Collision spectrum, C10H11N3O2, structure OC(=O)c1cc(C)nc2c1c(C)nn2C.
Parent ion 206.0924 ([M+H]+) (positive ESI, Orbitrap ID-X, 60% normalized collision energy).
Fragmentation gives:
tall (above 30% of base peak): 65.0383 92.0492 94.0649 146.0713 [C8H8N3+] 118.0649 160.0869 [C9H10N3+] 110.0599 80.0492 178.0977 [C9H12N3O+] 147.0791 [C8H9N3+] 105.0445 93.0571
